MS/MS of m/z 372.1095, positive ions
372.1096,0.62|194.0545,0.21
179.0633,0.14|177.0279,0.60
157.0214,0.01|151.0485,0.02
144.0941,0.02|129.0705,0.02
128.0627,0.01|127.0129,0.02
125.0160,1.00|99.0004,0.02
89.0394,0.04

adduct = [M+H]+
neutral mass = 371.1012
formula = C17H17ClF3N3O
smiles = O=C(NCC1(c2ccc(Cl)cc2)CCC1)c1cnn(CC(F)(F)F)c1
instrument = Bruker timsTOF Pro 2
collision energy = 20/40/60 eV combined
ccs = 181.6
